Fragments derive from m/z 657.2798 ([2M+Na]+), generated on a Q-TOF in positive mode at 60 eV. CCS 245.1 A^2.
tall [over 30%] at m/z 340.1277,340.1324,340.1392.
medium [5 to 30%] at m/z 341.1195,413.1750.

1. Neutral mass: 317.1463
2. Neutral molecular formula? C13H18F3N5O
